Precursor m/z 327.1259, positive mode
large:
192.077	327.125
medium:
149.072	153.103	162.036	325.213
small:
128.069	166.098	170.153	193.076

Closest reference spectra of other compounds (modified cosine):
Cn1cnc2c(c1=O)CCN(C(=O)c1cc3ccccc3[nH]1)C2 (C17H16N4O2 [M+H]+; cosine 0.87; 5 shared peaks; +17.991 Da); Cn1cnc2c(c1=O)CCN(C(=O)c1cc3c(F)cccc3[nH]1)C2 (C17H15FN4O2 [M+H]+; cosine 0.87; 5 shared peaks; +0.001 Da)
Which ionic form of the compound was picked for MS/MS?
[M+H]+
Empirical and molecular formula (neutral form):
C17H15FN4O2
Molecular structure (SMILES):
n1(C)cnc2c(c1=O)CCN(C(=O)c1cc3cc(F)ccc3[nH]1)C2
Instrument:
Bruker timsTOF Pro 2
Which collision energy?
20 eV
CCS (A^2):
182.1
